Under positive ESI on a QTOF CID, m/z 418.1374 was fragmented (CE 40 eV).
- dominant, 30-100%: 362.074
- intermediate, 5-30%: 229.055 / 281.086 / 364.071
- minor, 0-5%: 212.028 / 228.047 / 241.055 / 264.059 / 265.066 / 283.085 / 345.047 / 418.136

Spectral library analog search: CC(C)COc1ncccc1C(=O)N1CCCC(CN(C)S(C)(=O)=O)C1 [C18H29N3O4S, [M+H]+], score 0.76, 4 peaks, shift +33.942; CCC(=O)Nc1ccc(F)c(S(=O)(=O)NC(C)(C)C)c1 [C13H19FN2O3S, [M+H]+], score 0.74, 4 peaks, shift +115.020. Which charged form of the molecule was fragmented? [M+H]+. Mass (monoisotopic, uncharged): 417.1293. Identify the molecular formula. C19H23N5O2S2. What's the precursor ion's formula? C19H24N5O2S2+. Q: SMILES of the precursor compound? CC(C)(C)NS(=O)(=O)C1(CNc2nc(-c3ccccn3)nc3sccc23)CC1. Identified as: N-tert-butyl-1-({[2-(pyridin-2-yl)thieno[2,3-d]pyrimidin-4-yl]amino}methyl)cyclopropane-1-sulfonamide.
